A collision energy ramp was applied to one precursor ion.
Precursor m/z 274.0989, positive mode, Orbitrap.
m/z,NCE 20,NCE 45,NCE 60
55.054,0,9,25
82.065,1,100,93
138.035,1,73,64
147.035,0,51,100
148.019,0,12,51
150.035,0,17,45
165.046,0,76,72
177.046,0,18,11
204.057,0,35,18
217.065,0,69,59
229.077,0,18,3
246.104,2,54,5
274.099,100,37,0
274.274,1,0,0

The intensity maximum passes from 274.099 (C14H13FN3O2+) at low energy to 147.035 (C8H4FN2+) at high energy.
1. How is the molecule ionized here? [M+H]+
2. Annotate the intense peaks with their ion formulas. 246.104 C13H13FN3O+; 204.057 C10H7FN3O+; 165.046 C8H6FN2O+; 148.019 C8H3FNO+; 147.035 C8H4FN2+; 82.065 C5H8N+
3. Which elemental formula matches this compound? C14H12FN3O2
4. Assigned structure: c1(F)cccc2nc(-c3coc(CCC)n3)[nH]c(=O)c12
